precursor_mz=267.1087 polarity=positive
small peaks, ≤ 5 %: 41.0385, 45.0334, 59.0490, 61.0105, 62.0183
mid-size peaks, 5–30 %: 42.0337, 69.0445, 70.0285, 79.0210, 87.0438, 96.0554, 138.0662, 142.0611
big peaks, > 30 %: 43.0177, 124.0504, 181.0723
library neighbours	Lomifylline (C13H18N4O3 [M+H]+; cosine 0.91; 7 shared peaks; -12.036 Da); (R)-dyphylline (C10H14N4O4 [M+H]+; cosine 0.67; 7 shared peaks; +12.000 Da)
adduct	[M+H]+
formula	C11H14N4O4
fragments	181.0723 C7H9N4O2+; 87.0438 C4H7O2+; 43.0177 C2H3O+
name	Doxofylline
smiles	Cn1c(=O)c2c(ncn2CC2OCCO2)n(C)c1=O
instrument	Orbitrap ID-X
collision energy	NCE 60
